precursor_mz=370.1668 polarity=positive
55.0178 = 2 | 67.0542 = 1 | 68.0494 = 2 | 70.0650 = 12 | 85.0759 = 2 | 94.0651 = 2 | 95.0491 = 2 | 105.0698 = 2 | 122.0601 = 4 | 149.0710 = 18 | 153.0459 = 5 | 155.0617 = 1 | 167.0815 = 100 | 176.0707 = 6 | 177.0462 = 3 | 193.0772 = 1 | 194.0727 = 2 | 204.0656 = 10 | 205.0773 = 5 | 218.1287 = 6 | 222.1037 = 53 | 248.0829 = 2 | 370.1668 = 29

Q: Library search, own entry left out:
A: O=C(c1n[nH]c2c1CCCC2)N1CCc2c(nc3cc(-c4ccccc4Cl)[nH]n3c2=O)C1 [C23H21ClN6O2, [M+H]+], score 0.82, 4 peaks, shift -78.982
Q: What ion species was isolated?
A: [M+H]+
Q: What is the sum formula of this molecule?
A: C19H20FN5O2
Q: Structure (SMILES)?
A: C1C(Nc2nc3c(F)cccc3o2)CCN1C(=O)c1n[nH]c2c1CCCC2
Q: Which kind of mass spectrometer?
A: Orbitrap ID-X
Q: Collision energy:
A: NCE 20/30/60 merged
